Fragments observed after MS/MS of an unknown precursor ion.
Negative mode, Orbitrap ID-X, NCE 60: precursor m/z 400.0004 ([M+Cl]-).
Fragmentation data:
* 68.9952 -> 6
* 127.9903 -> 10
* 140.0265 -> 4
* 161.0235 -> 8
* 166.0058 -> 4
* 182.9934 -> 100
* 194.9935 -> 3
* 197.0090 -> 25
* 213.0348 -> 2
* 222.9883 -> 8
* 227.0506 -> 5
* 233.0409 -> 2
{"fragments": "197.0090 C6H5ClF3N2-; 182.9934 C5H3ClF3N2-; 68.9952 CF3-", "formula": "C14H12Cl2F3N3O", "rdbe": "8", "groups": "amide, benzene ring, pyrazole, trifluoromethyl, aryl chloride", "smiles": "Cc1cccc(NC(=O)Cn2nc(C(F)(F)F)c(Cl)c2C)c1Cl", "name": "N-(2-chloro-3-methylphenyl)-2-[4-chloro-5-methyl-3-(trifluoromethyl)-1H-pyrazol-1-yl]acetamide"}
